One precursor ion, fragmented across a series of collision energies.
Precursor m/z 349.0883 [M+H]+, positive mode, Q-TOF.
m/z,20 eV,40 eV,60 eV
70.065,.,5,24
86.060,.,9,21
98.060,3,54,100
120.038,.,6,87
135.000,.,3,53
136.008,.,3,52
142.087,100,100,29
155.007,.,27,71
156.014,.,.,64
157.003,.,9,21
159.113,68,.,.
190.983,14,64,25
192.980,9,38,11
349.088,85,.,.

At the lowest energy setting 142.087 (C7H12NO2+) is the base peak; at the highest, 98.060 (C5H8NO+) is.
What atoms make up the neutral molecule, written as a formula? C15H19Cl2FN2O2
Predicted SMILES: CC(NCC(O)CN1CCCC1=O)c1cc(F)c(Cl)cc1Cl
